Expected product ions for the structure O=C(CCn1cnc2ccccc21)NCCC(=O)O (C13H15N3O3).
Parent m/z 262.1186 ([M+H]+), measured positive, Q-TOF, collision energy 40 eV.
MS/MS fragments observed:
70.030=17; 72.045=6; 73.028=29; 84.045=100; 98.024=31; 119.061=77; 126.056=23; 131.062=20; 144.064=3; 144.068=8; 145.040=8; 173.071=6
Ion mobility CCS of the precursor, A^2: 157.6
